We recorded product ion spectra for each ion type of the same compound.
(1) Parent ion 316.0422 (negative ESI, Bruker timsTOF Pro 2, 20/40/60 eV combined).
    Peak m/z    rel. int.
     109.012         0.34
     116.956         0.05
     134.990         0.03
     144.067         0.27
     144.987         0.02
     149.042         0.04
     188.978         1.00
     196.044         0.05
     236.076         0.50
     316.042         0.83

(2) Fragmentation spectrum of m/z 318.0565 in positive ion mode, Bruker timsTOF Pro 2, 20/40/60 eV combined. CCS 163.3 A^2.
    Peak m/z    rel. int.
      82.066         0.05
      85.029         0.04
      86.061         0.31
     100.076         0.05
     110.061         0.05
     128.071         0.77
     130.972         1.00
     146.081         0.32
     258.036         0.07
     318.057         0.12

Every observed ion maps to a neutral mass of 317.0495 from 316.0422 as [M-H]-, 317.0492 from 318.0565 as [M+H]+.
Chemical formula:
C13H16ClNO4S
Annotate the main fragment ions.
from the [M-H]- precursor, 236.076 C12H14NO2S-; 196.044 C9H10NO2S-; 144.067 C6H10NO3-; 116.956 C4H2ClS-; 109.012 C6H5S-
Proposed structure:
N1(C(=O)CCc2ccc(Cl)s2)CCOC(CC(=O)O)C1
Name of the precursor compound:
2-{4-[3-(5-chlorothiophen-2-yl)propanoyl]morpholin-2-yl}acetic acid
